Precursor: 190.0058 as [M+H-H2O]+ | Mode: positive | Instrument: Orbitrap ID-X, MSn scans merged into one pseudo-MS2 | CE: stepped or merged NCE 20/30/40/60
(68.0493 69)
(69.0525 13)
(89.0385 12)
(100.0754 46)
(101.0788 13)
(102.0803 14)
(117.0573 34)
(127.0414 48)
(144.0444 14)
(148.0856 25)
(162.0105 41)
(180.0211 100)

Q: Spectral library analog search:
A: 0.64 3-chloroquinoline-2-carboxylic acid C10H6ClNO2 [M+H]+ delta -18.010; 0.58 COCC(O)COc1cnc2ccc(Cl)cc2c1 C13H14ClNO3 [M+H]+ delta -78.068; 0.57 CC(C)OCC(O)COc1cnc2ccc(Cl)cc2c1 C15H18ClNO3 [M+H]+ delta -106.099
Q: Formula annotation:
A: C10H6ClNO2
Q: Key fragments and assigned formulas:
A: 162.0105 C9H5ClN+, 127.0414 C9H5N+
Q: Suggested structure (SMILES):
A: O=C(O)c1cc(Cl)cc2cccnc12
